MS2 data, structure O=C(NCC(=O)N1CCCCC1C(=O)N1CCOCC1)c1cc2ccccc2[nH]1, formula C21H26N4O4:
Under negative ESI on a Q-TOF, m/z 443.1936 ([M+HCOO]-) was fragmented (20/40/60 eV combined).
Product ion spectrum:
[167.0832,31] C8H11N2O2- | [193.0639,6] | [199.0532,6] C11H7N2O2- | [292.1094,36] C17H14N3O2- | [292.1260,6]
[310.1207,79] C17H16N3O3- | [397.1890,100] C21H25N4O4- | [398.1965,14] C21H26N4O4-
Collision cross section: 203.4
